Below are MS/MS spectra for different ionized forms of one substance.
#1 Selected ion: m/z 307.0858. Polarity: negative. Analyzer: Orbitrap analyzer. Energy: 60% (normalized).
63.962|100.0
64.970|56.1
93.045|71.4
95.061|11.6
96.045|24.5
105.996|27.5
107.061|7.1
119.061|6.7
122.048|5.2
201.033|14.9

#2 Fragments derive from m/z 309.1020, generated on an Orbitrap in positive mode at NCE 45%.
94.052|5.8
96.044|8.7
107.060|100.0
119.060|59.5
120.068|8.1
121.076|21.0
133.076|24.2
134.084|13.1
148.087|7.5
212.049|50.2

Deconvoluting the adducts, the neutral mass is 308.0931 from 307.0858 as [M-H]-, 308.0947 from 309.1020 as [M+H]+.
{"formula": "C13H16N4O3S", "fragments": "from the [M-H]- precursor, 105.996 C2H4NO2S-; 96.045 C5H6NO-; 93.045 C5H5N2-; 64.970 HO2S-; 63.962 O2S-", "smiles": "Cc1noc(C)c1S(=O)(=O)NC1CN(c2ccccn2)C1"}
